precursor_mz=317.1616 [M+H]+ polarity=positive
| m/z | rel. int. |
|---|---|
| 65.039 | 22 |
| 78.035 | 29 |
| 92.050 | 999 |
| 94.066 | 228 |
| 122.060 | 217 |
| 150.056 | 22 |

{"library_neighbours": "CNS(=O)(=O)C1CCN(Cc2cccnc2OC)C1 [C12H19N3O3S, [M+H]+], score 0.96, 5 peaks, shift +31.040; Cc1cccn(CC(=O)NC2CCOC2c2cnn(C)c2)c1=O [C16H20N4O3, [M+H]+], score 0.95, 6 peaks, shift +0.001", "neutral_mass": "316.1535", "candidate_formulas": "C16H20N4O3 (+2.5 ppm), C14H22F2N4S (+3.2 ppm), C13H21F5N2O (-9.7 ppm); 36 CHNOPSFCl formulas within 10 ppm", "formula": "C16H20N4O3", "smiles": "Cc1cccn(CC(=O)NC2CCOC2c2ccnn2C)c1=O", "name": "N-[(2S,3S)-2-(1-methyl-1H-pyrazol-5-yl)oxolan-3-yl]-2-(3-methyl-2-oxo-1,2-dihydropyridin-1-yl)acetamide", "instrument": "Bruker timsTOF Pro 2", "collision_energy": "60 eV", "ccs": "171.6"}
